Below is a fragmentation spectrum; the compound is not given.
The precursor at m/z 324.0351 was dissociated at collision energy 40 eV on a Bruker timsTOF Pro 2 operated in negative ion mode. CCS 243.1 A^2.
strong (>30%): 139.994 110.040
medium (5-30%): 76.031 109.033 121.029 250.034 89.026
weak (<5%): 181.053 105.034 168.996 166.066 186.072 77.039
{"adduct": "[M-H]-", "neutral_mass": "325.0420", "precursor_ion": "C14H11FNO5S-", "fragments": "250.034 C12H9FNO2S-; 139.994 C6H4O2S-; 121.029 C7H5O2-; 110.040 C6H5FN-; 76.031 C6H4-", "formula": "C14H12FNO5S", "rdbe": "9", "groups": "carboxylic acid, methoxy, aniline nitrogen, sulfonamide, benzene ring, aryl fluoride", "smiles": "C(=O)(O)c1cc(S(=O)(=O)Nc2ccccc2F)ccc1OC"}
